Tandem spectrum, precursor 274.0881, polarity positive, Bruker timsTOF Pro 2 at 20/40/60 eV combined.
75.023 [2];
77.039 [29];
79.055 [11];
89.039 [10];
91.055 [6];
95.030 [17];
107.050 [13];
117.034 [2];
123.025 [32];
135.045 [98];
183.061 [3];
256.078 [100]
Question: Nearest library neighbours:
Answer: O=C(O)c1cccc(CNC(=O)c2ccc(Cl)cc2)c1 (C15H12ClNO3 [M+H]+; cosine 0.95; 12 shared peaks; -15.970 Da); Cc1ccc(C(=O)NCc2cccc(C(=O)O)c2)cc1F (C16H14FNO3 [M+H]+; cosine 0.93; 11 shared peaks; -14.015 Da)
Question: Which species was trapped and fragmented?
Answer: [M+H]+
Question: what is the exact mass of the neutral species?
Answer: 273.0801
Question: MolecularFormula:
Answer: C15H12FNO3
Question: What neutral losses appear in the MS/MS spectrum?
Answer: H2O (water) to 256.078
Question: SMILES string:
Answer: c1ccc(F)cc1C(=O)NCc1cccc(C(=O)O)c1
